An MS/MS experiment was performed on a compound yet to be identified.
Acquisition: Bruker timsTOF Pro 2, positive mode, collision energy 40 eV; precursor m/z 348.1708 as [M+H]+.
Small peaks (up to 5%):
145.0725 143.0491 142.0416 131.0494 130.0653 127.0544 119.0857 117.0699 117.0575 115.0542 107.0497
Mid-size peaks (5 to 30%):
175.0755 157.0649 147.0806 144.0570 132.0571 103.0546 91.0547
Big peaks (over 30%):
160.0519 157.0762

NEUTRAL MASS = 347.1634
PRECURSOR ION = C21H22N3O2+
FRAGMENTS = 160.0519 C8H6N3O+; 157.0762 C10H9N2+; 147.0806 C10H11O+
DIAGNOSTIC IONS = 91.0547 = benzyl/tropylium
FORMULA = C21H21N3O2
RDBE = 13
GROUPS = amide, methoxy, benzene ring, imidazole
SMILES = COc1ccc(C2CC2C(=O)NCc2ncc(-c3ccccc3)[nH]2)cc1
NAME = 2-(4-methoxyphenyl)-N-[(5-phenyl-1H-imidazol-2-yl)methyl]cyclopropane-1-carboxamide
